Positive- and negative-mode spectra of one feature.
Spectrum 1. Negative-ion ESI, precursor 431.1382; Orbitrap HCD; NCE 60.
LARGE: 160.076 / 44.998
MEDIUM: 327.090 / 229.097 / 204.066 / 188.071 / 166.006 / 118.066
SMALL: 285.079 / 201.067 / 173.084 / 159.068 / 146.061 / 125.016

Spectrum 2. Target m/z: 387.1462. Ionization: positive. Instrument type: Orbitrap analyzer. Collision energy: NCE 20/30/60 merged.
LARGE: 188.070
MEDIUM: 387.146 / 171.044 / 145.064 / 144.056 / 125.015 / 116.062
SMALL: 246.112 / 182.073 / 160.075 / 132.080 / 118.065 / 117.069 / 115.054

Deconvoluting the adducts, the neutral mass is 386.1400 from 431.1382 as [M+HCOO]-, 386.1389 from 387.1462 as [M+H]+.
Formula: C21H23ClN2O3
Fragments: from the [M+HCOO]- precursor, 327.090 C18H16ClN2O2-, 204.066 C11H10NO3-, 188.071 C11H10NO2-, 166.006 C8H5ClNO-, 160.076 C10H10NO-
Name: N-[(3-chlorophenyl)methyl]-N-(3-hydroxypropyl)-2-oxo-2,3,4,5-tetrahydro-1H-1-benzazepine-7-carboxamide
Smiles: O=C1CCCc2cc(C(=O)N(CCCO)Cc3cccc(Cl)c3)ccc2N1
